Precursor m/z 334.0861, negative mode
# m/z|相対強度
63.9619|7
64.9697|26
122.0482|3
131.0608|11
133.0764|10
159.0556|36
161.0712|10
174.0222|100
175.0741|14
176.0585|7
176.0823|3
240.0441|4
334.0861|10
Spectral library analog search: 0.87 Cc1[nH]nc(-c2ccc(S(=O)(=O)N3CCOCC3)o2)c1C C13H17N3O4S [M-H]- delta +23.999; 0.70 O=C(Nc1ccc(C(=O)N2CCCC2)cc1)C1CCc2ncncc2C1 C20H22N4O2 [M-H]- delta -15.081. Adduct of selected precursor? [M-H]-. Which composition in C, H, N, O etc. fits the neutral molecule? C15H17N3O4S. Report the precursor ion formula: C15H16N3O4S-. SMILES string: Cc1ccc(CNS(=O)(=O)c2ccc(-c3n[nH]c(C)c3C)o2)o1. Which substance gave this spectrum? 5-(3,4-DIMETHYL-1H-PYRAZOL-5-YL)-N-[(5-METHYLFURAN-2-YL)METHYL]FURAN-2-SULFONAMIDE. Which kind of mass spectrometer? Orbitrap ID-X. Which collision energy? NCE 30.
